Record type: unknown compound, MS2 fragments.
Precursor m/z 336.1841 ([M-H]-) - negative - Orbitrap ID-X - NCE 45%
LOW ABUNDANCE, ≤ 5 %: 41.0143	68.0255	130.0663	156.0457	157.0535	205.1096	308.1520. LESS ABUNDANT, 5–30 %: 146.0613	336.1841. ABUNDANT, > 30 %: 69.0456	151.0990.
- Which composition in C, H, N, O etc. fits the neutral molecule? C19H23N5O
- SMILES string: CCn1cnnc1C1CCCCN1C(=O)Cc1c[nH]c2ccccc12
- Title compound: 1-[2-(4-ETHYL-4H-1,2,4-TRIAZOL-3-YL)PIPERIDIN-1-YL]-2-(1H-INDOL-3-YL)ETHAN-1-ONE
